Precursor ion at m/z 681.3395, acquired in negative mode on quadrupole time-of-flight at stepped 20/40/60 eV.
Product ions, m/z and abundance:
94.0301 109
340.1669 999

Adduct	[2M-H]-
Formula	C19H23N3O3
Fragments	340.1669 C19H22N3O3-; 94.0301 C5H4NO-
Rdbe	10
Smiles	c1ccc(C(=O)NC2CN(Cc3ccccc3)CCC2CO)[nH]c1=O
